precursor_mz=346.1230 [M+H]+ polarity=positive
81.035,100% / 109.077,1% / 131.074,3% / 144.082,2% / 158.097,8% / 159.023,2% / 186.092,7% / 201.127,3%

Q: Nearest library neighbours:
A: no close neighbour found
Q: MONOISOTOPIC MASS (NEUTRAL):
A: 345.1147
Q: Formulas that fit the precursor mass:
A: C17H19N3O3S (+2.9 ppm), C13H19N3O8 (-4.3 ppm), C9H17F6N3O4 (+9.8 ppm); 72 CHNOPSFCl formulas within 10 ppm
Q: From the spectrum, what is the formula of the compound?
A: C17H19N3O3S
Q: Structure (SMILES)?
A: Cc1ccc(N(Cc2ccco2)S(=O)(=O)c2cn(C)c(C)n2)cc1
Q: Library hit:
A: N-[(furan-2-yl)methyl]-1,2-dimethyl-N-(4-methylphenyl)-1H-imidazole-4-sulfonamide
Q: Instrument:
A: Bruker timsTOF Pro 2
Q: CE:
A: 40 eV
Q: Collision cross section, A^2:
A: 176.9
